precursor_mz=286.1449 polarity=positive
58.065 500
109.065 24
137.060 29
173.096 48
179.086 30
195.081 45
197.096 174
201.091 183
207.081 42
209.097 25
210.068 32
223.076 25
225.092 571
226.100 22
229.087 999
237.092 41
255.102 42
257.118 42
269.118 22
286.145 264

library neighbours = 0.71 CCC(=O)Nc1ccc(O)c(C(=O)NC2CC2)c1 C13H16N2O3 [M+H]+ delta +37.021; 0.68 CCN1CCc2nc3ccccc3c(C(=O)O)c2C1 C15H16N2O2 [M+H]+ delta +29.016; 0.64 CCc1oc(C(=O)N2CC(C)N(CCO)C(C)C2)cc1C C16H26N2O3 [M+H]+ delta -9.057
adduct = [M+H]+
neutral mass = 285.1365
formula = C17H19NO3
np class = Alkaloids / Tyrosine alkaloids / Amarylidaceae alkaloids
groups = ketone; methoxy; tertiary amine; benzene ring
name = Galanthaminone
smiles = O1c2c(OC)ccc3c2C2(C=CC(=O)CC12)CCN(C)C3
reported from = Ungernia victoris, Leucojum aestivum, Galanthus elwesii, Ungernia sewerzowii, among others
instrument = Orbitrap ID-X
collision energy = NCE 30
